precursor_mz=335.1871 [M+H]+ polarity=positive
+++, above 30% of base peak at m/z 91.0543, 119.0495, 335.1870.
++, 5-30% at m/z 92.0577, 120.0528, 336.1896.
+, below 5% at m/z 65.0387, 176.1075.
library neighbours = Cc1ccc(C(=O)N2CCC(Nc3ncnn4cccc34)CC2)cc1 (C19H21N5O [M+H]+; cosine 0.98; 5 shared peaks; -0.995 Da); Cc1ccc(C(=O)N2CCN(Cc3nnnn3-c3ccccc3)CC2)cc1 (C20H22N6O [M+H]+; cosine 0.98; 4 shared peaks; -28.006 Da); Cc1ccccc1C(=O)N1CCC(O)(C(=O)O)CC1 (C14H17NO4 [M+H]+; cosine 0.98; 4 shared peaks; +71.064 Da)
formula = C20H22N4O
smiles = c1(N2CCCN(C(=O)c3cccc(C)c3)CC2)nc(C)ccc1C#N
name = 6-methyl-2-[4-(3-methylbenzoyl)-1,4-diazepan-1-yl]pyridine-3-carbonitrile
instrument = Bruker timsTOF Pro 2
collision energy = stepped 20/40/60 eV
ccs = 178.6
